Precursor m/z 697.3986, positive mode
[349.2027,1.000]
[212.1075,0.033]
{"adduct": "[2M+H]+", "neutral_mass": "348.1950", "formula": "C21H24N4O", "fragments": "349.2027 C21H25N4O+; 212.1075 C14H14NO+", "smiles": "Oc1cccc(CNc2ccc(Cc3nnc4n3CCCCC4)cc2)c1", "name": "3-({[4-({5H,6H,7H,8H,9H-[1,2,4]triazolo[4,3-a]azepin-3-yl}methyl)phenyl]amino}methyl)phenol", "instrument": "Bruker timsTOF Pro 2", "collision_energy": "20/40/60 eV combined", "ccs": "260.1"}
